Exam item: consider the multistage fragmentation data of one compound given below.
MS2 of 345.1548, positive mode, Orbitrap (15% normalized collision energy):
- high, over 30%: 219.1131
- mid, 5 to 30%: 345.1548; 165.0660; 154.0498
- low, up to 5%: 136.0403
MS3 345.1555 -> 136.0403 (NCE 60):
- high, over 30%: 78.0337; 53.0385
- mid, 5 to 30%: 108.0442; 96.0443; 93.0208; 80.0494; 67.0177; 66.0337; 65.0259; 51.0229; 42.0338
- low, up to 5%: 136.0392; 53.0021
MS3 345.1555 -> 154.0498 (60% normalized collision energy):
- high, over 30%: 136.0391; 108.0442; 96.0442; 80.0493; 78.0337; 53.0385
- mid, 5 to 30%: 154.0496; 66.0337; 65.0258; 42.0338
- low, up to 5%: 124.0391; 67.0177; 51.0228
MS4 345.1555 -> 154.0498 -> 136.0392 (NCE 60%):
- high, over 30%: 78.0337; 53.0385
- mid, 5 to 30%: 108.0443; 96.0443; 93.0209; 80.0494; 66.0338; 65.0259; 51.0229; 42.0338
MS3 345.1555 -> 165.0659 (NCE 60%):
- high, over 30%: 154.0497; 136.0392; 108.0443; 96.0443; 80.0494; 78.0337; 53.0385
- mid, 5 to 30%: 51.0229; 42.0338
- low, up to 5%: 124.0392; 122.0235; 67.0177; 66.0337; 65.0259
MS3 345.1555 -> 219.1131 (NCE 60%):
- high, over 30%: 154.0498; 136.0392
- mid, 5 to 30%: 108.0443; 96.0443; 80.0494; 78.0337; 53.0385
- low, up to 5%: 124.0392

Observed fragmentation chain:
C17H21N4O4+ -(C10H15N3O2)-> C7H6NO2+
C17H21N4O4+ -(C9H12N2O2)-> C8H9N2O2+
C17H21N4O4+ -(C5H6N2O2)-> C12H15N2O2+
ADDUCT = [M+H]+
FORMULA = C17H20N4O4
SMILES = COc1nccnc1OC1CCCN(C(=O)c2cccn(C)c2=O)C1
